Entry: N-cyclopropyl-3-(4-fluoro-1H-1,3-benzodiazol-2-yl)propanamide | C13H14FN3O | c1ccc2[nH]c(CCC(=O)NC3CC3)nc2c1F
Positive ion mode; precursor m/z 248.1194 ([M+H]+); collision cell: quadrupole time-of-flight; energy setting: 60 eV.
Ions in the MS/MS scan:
ProductMz	abundance (%)	annotation
75.023	11
83.029	60
89.039	8
90.034	11
95.029	18
102.034	39	C7H4N+
110.040	39
116.050	18	C8H6N+
117.045	12	C7H5N2+
122.040	33
129.046	32
130.042	8
137.051	19	C7H6FN2+
143.061	11
149.052	100	C8H6FN2+
163.067	29	C9H8FN2+
